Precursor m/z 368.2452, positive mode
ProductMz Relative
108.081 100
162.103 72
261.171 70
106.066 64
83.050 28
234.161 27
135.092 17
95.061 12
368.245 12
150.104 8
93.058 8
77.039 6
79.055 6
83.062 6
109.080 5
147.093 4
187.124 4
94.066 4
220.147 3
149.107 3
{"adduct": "[M+H]+", "candidate_formulas": "C13H31ClFN9 (+1.2 ppm), C21H29N5O (+1.9 ppm), C16H29F4N5 (+5.5 ppm), C17H35ClFN3O2 (-6.2 ppm); 23 CHNOPSFCl formulas within 10 ppm", "formula": "C21H29N5O", "smiles": "Cc1cncc(CN2CC(CNC(=O)C3(C)CC3)C(c3cncn3C)C2)c1", "instrument": "Bruker timsTOF Pro 2", "collision_energy": "40 eV", "ccs": "198.6"}
